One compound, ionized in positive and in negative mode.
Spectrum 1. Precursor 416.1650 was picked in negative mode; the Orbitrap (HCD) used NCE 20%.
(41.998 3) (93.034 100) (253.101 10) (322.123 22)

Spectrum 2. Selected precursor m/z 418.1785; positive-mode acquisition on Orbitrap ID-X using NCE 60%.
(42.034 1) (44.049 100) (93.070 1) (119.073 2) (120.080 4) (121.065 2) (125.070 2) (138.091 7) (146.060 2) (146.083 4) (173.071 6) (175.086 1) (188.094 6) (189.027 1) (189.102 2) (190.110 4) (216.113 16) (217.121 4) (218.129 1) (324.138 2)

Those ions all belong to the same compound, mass 417.1723 from 416.1650 as [M-H]-, 417.1712 from 418.1785 as [M+H]+.
Deduce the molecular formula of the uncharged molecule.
C21H27N3O4S
Write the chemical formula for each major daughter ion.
from the [M-H]- precursor, 322.123 C15H20N3O3S-, 253.101 C12H17N2O2S-, 93.034 C6H5O-
Predicted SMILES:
CCCS(=O)(=O)N1CCc2ccc(NC(=O)NCCOc3ccccc3)cc2C1
